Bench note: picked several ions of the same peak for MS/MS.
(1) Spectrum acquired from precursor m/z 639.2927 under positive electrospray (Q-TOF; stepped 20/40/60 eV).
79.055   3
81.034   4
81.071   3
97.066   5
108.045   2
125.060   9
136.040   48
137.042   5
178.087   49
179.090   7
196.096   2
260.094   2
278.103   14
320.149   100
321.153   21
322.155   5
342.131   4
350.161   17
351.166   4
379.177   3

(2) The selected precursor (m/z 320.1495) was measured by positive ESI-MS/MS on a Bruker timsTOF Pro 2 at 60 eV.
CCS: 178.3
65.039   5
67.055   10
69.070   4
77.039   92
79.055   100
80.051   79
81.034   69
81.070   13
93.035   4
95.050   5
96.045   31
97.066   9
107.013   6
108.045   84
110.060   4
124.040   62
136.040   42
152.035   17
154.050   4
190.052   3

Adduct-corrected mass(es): 319.1427 from 639.2927 as [2M+H]+, 319.1422 from 320.1495 as [M+H]+.
Q: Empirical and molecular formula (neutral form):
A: C17H21NO5
Q: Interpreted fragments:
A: from the [M+H]+ precursor, 108.045 C6H6NO+; 81.034 C5H5O+; 80.051 C5H6N+; 79.055 C6H7+; 77.039 C6H5+
Q: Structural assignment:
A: CC(C)Oc1ccc(C(=O)O)cc1NC(=O)C1CC2CCC1O2
